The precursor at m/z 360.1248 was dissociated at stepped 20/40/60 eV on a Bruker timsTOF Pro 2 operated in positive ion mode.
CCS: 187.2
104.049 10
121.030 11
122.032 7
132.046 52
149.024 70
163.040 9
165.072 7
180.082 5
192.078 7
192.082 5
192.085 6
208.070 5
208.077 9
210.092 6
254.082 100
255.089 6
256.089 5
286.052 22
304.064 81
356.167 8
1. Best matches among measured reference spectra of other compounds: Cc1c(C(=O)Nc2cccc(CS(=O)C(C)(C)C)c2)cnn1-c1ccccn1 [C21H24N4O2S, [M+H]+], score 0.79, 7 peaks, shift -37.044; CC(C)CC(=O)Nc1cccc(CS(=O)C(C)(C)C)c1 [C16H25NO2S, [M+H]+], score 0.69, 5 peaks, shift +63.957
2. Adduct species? [M+H]+
3. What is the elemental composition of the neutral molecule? C19H21NO4S
4. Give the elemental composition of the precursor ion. C19H22NO4S+
5. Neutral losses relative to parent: C4H8 (butene) to 304.064
6. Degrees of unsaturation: 10
7. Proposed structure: CC(C)(C)S(=O)Cc1cccc(NC(=O)c2ccc(C(=O)O)cc2)c1
